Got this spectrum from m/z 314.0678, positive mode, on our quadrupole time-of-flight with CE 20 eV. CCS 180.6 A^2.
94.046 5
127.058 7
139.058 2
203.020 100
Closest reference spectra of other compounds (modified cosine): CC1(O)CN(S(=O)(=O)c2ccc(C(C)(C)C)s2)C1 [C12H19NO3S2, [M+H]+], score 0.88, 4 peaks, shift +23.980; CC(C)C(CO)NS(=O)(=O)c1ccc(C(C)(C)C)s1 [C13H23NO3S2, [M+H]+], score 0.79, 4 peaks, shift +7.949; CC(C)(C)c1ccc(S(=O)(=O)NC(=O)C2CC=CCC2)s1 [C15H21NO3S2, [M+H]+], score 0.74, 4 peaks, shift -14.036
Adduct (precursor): [M+H]+
Candidate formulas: C11H17F2NO3S2 (-4.1 ppm), C7H14ClFN7O2P (-4.4 ppm), C8H10F3N5O5 (-9.2 ppm); 59 CHNOPSFCl formulas within 10 ppm
Molecular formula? C11H17F2NO3S2
Precursor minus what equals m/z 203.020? C3H7F2NO
What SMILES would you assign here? CC(C)(C)c1ccc(S(=O)(=O)NCC(F)(F)CO)s1
